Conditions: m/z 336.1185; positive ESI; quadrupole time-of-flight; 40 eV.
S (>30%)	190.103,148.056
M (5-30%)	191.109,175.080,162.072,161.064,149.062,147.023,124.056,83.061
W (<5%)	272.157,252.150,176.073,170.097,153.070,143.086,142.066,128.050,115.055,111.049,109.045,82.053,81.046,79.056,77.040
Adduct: [M+H]+
Formula: C16H18FN3O2S
Groups: aniline nitrogen, sulfonamide, benzene ring, pyrazole, aryl fluoride
Smiles: O=S(=O)(c1ccnn1C)N1CC2(CCCC2)c2cccc(F)c21
